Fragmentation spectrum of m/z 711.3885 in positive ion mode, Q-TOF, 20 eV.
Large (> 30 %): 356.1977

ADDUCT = [2M+H]+
FORMULA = C20H25N3O3
FRAGMENTS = 356.1977 C20H26N3O3+
RDBE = 10
